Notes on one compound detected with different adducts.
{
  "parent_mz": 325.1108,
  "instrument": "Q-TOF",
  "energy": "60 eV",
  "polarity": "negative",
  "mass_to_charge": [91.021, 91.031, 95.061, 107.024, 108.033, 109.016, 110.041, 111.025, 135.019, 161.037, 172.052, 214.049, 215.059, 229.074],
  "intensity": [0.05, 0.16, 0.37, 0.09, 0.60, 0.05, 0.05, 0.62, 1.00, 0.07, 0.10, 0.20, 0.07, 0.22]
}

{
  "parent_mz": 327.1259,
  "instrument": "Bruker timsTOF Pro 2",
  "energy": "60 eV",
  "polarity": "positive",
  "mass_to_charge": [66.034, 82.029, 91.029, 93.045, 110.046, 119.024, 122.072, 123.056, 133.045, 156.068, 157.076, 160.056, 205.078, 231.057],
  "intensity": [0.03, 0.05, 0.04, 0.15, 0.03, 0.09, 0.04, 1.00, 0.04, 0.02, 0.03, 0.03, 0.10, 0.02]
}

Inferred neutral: 326.1181 from 325.1108 as [M-H]-; 326.1186 from 327.1259 as [M+H]+
1. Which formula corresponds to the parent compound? C17H15FN4O2
2. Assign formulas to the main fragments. from the [M+H]+ precursor, 205.078 C11H10FN2O+, 123.056 C6H7N2O+, 119.024 C6H3N2O+, 93.045 C5H5N2+, 91.029 C5H3N2+
3. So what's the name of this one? N-[6-(3-fluorophenoxy)pyridin-3-yl]-1,5-dimethyl-1H-pyrazole-4-carboxamide
4. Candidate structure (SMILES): Cc1c(C(=O)Nc2ccc(Oc3cccc(F)c3)nc2)cnn1C
